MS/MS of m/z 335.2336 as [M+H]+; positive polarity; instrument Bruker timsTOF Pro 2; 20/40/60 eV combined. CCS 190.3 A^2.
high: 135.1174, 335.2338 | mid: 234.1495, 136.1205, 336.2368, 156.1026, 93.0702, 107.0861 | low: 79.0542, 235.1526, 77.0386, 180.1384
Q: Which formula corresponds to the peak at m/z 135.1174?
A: C10H15+
Q: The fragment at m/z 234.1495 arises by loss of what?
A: C5H11NO
Q: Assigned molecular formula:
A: C19H30N2O3
Q: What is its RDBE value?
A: 6
Q: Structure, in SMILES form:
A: O=C(CCNC(=O)C12CC3CC(CC(C3)C1)C2)NCC1CCOC1
